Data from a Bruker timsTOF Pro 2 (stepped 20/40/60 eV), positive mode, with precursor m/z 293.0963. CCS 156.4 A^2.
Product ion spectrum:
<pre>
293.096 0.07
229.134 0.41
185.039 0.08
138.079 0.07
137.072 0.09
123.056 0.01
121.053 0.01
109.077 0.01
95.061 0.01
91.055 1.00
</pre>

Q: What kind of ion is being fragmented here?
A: [M+H]+
Q: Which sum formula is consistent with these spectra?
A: C14H16N2O3S
Q: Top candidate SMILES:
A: COc1ccc(C)nc1NS(=O)(=O)Cc1ccccc1
Q: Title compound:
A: N-(3-methoxy-6-methylpyridin-2-yl)-1-phenylmethanesulfonamide
